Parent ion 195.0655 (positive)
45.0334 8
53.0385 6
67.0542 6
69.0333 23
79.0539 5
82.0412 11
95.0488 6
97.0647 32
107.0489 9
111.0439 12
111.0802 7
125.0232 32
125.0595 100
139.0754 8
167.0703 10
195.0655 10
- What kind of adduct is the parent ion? [M+H-H2O]+
- Possible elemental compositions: C6H8F4N4 (+1.3 ppm), C10H12O5 (+1.5 ppm), C8H14F2O2S (+2.5 ppm), C11H16S2 (-2.6 ppm), C7H13FO6 (-3.9 ppm); 6 CHNOPSFCl formulas within 5 ppm
- State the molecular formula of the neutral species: C10H12O5
- Proposed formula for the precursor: C10H11O4+
- Label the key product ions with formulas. 167.0703 C9H11O3+, 125.0595 C7H9O2+, 125.0232 C6H5O3+, 111.0439 C6H7O2+, 107.0489 C7H7O+, 97.0647 C6H9O+, 82.0412 C5H6O+, 69.0333 C4H5O+
- So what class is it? Organoheterocyclic compounds > Pyrans > Pyranones and derivatives
- Annotated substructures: carboxylic acid; methoxy
- Top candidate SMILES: COc1cc(C(C)CC(=O)O)oc(=O)c1
- MS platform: Orbitrap ID-X, MSn scans merged into one pseudo-MS2
- Collision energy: NCE 20/30/40/60 merged
